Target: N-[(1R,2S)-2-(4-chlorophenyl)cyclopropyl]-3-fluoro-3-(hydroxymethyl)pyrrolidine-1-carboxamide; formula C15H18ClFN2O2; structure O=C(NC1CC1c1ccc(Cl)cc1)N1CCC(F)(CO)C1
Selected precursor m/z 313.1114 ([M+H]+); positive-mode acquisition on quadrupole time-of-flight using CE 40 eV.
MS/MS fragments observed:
146.062, 100 [C6H9FNO2+]
73.046, 29 [C4H6F+]
116.051, 16 [C5H7FNO+]
83.050, 13 [C5H7O+]
80.051, 7
128.050, 6 [C6H7FNO+]
115.055, 5 [C9H7+]
96.045, 4 [C5H6NO+]
151.029, 4
87.024, 4 [C4H4FO+]
125.015, 3 [C7H6Cl+]
116.063, 3
84.044, 3 [C4H6NO+]
108.044, 3 [C6H6NO+]
103.056, 3 [C5H8FO+]
